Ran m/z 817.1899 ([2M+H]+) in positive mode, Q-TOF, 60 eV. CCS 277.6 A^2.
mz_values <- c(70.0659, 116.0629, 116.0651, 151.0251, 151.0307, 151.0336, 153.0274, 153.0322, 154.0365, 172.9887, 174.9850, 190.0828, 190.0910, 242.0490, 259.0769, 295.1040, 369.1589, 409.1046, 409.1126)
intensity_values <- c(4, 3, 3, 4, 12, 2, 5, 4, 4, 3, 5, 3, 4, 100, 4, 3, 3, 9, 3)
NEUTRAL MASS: 408.0911
FORMULA: C19H21ClN2O4S
FRAGMENTS: 151.0307 C9H8Cl+, 116.0629 C9H8+, 70.0659 C4H8N+
DIAGNOSTIC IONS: 70.0659 = pyrrolinium (proline/pyrrolidine immonium)
SMILES: Cc1oc(C(=O)NC2CC2c2cccc(Cl)c2)cc1S(=O)(=O)N1CCCC1
